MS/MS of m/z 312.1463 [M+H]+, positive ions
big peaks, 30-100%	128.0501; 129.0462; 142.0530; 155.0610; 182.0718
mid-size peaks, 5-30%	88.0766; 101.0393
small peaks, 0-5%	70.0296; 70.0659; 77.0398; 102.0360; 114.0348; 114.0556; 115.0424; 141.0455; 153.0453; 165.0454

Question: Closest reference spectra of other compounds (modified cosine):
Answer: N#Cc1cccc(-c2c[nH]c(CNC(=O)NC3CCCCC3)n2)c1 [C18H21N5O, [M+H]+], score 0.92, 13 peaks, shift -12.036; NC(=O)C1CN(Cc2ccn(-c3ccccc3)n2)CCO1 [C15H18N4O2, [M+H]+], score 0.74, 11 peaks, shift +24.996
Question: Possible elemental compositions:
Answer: C11H20F3N5S (-0.4 ppm), C13H18FN5O3 (-1.1 ppm), C16H17N5O2 (+2.6 ppm), C10H19F2N5O4 (-4.8 ppm); 28 CHNOPSFCl formulas within 10 ppm
Question: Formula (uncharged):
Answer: C16H17N5O2
Question: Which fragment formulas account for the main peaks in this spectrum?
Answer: 182.0718 C11H8N3+; 155.0610 C10H7N2+; 142.0530 C9H6N2+; 128.0501 C9H6N+; 88.0766 C4H10NO+
Question: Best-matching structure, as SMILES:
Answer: N#Cc1cccc(-c2c[nH]c(CNC(=O)N3CCOCC3)n2)c1
Question: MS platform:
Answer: Bruker timsTOF Pro 2
Question: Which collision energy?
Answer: 60 eV
Question: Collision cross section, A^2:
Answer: 183.9
